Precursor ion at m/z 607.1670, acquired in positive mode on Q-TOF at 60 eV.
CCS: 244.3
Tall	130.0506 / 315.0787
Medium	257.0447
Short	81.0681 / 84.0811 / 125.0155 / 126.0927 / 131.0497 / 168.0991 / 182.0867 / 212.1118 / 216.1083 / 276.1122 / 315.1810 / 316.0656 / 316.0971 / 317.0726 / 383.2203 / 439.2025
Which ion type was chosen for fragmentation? [2M+Na]+
Top-ranked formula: C14H16N2O3S
Degree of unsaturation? 8
Notes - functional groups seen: methoxy; sulfonamide; benzene ring; pyridine
Identity: 4-methoxy-2-methyl-N-(3-methylpyridin-2-yl)benzene-1-sulfonamide
Proposed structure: COc1ccc(S(=O)(=O)Nc2ncccc2C)c(C)c1
